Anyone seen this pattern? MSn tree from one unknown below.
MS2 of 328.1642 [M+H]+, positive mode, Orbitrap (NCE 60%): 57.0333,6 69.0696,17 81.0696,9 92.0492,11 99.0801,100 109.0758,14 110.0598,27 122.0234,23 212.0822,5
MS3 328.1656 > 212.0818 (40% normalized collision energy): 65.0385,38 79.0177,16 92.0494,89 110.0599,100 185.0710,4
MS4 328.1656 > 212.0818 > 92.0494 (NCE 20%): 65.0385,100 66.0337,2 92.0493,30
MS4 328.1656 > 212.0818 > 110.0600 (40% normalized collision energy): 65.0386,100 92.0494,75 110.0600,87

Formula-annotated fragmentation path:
C18H22N3O3+ -(C6H12O2)-> C12H10N3O+ -(C6H4N2O)-> C6H6N+
C18H22N3O3+ -(C6H12O2)-> C12H10N3O+ -(C6H2N2)-> C6H8NO+
Which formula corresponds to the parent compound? C18H21N3O3. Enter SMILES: Cc1cccc(NC(=O)c2ccc(OCC3CCOCC3)nc2)n1.
